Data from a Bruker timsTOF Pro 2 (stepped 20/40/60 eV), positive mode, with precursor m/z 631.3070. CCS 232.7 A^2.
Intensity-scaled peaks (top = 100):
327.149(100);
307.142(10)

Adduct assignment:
[2M+Na]+
What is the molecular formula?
C17H21FN2O2
